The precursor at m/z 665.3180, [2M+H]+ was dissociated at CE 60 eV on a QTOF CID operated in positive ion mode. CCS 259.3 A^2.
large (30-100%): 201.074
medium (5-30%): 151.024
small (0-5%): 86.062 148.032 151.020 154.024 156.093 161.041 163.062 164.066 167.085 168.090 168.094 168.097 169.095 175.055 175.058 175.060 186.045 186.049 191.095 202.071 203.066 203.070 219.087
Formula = C18H24N2O2S
Smiles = Cc1ccc(SC2CCCC2)c(C(=O)N2CCNC(=O)CC2)c1
